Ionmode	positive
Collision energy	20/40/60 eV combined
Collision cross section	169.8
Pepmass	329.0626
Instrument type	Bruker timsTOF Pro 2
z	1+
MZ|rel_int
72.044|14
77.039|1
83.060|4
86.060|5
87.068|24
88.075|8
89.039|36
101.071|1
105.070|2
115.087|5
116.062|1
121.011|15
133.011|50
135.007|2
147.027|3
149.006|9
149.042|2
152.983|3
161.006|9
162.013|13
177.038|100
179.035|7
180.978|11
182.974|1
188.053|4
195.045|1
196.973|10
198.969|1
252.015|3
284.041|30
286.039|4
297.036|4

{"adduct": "[M+H]+", "formula": "C13H16N2O4S2", "smiles": "COCC(C(N)=O)N(C)S(=O)(=O)c1cc2ccccc2s1"}
